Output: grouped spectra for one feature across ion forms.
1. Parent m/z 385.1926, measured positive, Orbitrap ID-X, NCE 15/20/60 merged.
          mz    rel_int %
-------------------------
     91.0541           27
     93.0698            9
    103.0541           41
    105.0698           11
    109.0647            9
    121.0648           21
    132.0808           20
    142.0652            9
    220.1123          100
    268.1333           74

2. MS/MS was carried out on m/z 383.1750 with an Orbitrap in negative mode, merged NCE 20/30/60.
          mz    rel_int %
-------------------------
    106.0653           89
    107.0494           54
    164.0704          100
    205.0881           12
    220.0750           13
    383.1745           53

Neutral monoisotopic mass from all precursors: 384.1853 from 385.1926 as [M+H]+; 384.1823 from 383.1750 as [M-H]-.
Determine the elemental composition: C25H24N2O2. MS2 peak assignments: from the [M-H]- precursor, 205.0881 C15H11N-, 164.0704 C9H10NO2-, 107.0494 C7H7O-, 106.0653 C7H8N-. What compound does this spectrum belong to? N-[2-(1H-indol-3-yl)-2-phenylethyl]-2-(2-methylphenoxy)acetamide. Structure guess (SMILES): Cc1ccccc1OCC(=O)NCC(c1ccccc1)c1c[nH]c2ccccc12.
